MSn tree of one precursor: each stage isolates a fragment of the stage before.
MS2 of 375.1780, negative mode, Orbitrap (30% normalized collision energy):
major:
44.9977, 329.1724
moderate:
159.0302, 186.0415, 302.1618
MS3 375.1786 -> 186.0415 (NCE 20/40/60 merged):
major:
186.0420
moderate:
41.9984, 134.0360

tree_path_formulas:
C17H23N6O4- -(C9H19NO3)-> C8H4N5O-
Adduct: [M+HCOO]-
Formula: C16H22N6O2
Smiles: COCC1(C)CCN(C(=O)Nc2cnn(-c3ncccn3)c2)CC1
